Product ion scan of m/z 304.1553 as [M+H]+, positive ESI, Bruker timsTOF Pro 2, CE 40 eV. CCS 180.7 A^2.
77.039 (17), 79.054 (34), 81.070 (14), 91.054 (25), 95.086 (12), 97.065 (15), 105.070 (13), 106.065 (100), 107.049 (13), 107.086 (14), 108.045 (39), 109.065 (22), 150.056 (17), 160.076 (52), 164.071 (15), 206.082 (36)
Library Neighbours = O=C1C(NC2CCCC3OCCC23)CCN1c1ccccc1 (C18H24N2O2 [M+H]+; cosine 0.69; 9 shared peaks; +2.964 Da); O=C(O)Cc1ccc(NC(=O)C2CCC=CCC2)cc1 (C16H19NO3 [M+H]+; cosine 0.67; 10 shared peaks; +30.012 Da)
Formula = C17H21NO4
Groups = carboxylic acid, amide, benzene ring
Smiles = O=C(O)Cc1ccc(NC(=O)C2CC2C2CCOCC2)cc1
Name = rac-2-{4-[(1R,2S)-2-(oxan-4-yl)cyclopropaneamido]phenyl}acetic acid
